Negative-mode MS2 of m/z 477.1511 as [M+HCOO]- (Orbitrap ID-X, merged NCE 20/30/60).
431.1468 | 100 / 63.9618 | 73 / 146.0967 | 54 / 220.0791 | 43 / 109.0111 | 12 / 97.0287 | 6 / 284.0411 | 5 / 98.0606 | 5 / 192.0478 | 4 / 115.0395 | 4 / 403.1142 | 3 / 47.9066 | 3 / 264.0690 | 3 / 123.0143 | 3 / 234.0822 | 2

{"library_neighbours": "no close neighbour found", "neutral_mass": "432.1541", "formula": "C22H28N2O3S2", "neutral_losses": "CH2O2 (formic acid from the adduct) to 431.1468", "groups": "amide, sulfonamide, benzene ring, thiophene", "smiles": "c1(S(=O)(=O)NC(C)c2ccc(CC)cc2)cc2c(s1)CCN(C(=O)C1CCC1)C2", "name": "5-CYCLOBUTANECARBONYL-N-[1-(4-ETHYLPHENYL)ETHYL]-4H,5H,6H,7H-THIENO[3,2-C]PYRIDINE-2-SULFONAMIDE"}
